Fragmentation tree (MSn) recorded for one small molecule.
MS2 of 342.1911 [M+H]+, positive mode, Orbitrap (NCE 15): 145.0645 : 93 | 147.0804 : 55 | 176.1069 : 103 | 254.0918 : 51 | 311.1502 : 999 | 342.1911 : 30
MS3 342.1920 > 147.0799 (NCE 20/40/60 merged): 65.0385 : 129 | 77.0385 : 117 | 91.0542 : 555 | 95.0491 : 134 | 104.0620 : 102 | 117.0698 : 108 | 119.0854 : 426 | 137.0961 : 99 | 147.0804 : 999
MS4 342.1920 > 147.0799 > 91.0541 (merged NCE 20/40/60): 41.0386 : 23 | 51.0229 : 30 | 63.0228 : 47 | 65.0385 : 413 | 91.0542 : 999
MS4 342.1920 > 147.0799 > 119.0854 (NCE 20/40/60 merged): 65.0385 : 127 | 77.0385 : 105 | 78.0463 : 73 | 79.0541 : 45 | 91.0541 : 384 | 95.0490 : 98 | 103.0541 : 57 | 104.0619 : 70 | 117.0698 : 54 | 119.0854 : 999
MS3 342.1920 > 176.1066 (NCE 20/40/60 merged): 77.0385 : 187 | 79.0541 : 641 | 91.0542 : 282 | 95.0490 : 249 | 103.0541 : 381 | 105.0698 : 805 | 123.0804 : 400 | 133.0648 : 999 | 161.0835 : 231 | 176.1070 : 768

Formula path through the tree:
C18H24N5O2+ -(C8H13N5O)-> C10H11O+ -(C3H4O)-> C7H7+
C18H24N5O2+ -(C8H13N5O)-> C10H11O+ -(CO)-> C9H11+
C18H24N5O2+ -(C7H10N4O)-> C11H14NO+
1. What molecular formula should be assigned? C18H23N5O2
2. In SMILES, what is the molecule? CNCc1c(C)cc(C(=O)Nc2cn[nH]c2C(=O)NC2CC2)cc1C
